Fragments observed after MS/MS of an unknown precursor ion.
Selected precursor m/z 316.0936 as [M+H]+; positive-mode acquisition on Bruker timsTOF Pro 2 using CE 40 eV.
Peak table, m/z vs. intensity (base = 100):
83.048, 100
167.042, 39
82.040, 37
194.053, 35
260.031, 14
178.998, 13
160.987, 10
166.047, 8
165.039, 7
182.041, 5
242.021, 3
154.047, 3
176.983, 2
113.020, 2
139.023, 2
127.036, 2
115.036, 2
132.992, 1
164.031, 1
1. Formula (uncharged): C13H15F2N3O2S
2. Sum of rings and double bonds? 7
3. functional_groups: sulfonamide; benzene ring; pyrazole; aryl fluoride
4. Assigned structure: CCC(C)n1nccc1NS(=O)(=O)c1cccc(F)c1F
